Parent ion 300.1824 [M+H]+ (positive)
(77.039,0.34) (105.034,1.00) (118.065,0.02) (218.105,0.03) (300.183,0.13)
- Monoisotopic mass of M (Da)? 299.1746
- Formula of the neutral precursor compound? C16H21N5O
- What's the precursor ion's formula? C16H22N5O+
- Assign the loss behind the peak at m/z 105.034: C9H17N5
- What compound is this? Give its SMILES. CCC=CCCn1nnc(CN(C)C(=O)c2ccccc2)n1
- MS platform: Bruker timsTOF Pro 2
- Which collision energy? stepped 20/40/60 eV
- Collision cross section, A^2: 174.3
